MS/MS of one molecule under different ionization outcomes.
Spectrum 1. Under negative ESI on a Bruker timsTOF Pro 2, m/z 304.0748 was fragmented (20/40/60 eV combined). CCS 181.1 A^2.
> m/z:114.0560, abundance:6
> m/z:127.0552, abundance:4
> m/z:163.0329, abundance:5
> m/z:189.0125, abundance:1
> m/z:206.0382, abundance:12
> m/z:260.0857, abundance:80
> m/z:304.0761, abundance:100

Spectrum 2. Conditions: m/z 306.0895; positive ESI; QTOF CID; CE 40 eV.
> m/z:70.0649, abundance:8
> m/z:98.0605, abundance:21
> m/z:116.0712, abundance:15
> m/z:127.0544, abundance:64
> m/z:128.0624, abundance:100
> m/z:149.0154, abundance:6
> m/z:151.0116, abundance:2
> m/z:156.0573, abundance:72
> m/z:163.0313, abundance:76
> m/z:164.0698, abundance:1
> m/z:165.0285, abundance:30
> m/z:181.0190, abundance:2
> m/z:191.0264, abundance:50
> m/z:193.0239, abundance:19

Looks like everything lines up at 305.0821 from 304.0748 as [M-H]-; 305.0822 from 306.0895 as [M+H]+ neutral.
Q: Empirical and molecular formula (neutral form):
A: C16H16ClNO3
Q: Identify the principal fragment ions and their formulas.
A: from the [M-H]- precursor, 260.0857 C15H15ClNO-; 206.0382 C11H9ClNO-; 163.0329 C10H8Cl-; 127.0552 C10H7-; 114.0560 C5H8NO2-
Q: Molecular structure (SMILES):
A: O=C(O)C1CCN(C(=O)C2C3Cc4c(Cl)cccc4C32)C1
Q: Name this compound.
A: 1-{5-chloro-1H,1aH,6H,6aH-cyclopropa[a]indene-1-carbonyl}pyrrolidine-3-carboxylic acid
